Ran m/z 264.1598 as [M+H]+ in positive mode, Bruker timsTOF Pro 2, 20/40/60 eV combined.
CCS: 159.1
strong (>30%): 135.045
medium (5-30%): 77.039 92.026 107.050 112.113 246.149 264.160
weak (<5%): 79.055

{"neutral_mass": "263.1521", "fragments": "246.149 C15H20NO2+; 135.045 C8H7O2+; 112.113 C7H14N+; 92.026 C6H4O+; 77.039 C6H5+", "diagnostic_ions": "135.045 = methylenedioxybenzyl or methoxybenzoyl; 77.039 = phenyl", "formula": "C15H21NO3", "groups": "amide; alcohol; methoxy; benzene ring; piperidine", "smiles": "COc1ccc(C(=O)N2CCCCC2C(C)O)cc1"}
